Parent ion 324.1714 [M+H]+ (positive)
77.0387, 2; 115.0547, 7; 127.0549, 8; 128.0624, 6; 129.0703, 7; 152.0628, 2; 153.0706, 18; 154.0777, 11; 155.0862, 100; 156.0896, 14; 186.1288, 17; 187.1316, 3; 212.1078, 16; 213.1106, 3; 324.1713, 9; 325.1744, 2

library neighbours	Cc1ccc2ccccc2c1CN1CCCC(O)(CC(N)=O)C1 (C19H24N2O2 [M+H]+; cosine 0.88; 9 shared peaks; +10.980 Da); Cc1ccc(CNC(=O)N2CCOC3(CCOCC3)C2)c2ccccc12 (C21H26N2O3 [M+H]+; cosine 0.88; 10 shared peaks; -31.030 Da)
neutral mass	323.1634
formula	C19H21N3O2
fragments	186.1288 C13H16N+, 155.0862 C12H11+, 153.0706 C12H9+
diagnostic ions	77.0387 = phenyl
rdbe	11
smiles	Cc1cc(CNC(=O)N(C)CCc2cccc3ccccc23)on1
instrument	Bruker timsTOF Pro 2
collision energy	stepped 20/40/60 eV
ccs	167.7
